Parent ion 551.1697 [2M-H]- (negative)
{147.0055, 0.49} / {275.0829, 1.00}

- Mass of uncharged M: 276.0892
- What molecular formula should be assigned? C9H16N4O4S
- Molecular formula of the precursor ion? C18H31N8O8S2-
- Instrument: Bruker timsTOF Pro 2
- Collision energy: 60 eV
- Collision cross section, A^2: 277.0
